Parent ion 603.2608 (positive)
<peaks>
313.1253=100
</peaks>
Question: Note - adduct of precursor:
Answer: [2M+Na]+
Question: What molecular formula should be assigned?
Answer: C12H17F3N4O
Question: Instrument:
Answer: Bruker timsTOF Pro 2
Question: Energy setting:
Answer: stepped 20/40/60 eV
Question: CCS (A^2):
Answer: 244.4
